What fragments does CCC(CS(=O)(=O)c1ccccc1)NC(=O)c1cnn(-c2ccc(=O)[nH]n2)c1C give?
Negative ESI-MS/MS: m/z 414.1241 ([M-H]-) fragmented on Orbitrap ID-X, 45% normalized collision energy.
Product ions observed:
41.9981 = 73;
63.9619 = 138;
141.0012 = 767;
155.0170 = 96;
159.0927 = 58;
175.0625 = 86;
178.0980 = 74;
189.1021 = 51;
216.1142 = 65;
218.0681 = 618;
244.0839 = 60;
258.0994 = 128;
272.1154 = 1000
